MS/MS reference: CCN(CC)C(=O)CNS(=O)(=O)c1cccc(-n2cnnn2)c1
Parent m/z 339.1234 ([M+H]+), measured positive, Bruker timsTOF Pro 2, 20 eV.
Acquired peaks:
74.0978, 0.17 | 100.0765, 0.48 | 117.0449, 0.27 | 129.1029, 0.05 | 131.1179, 0.06 | 145.0510, 0.06 | 165.0130, 0.04 | 181.0075, 1.00 | 210.0342, 0.73 | 265.1111, 0.07 | 293.1069, 0.08 | 311.1174, 0.33
